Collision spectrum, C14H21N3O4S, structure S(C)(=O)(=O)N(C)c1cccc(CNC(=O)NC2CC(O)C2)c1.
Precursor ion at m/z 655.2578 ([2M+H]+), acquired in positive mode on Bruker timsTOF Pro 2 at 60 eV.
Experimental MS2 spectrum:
70.066 10 C4H8N+
71.050 3 C4H7O+
88.077 85 C4H10NO+
198.059 100 C9H12NO2S+
Collision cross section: 235.0
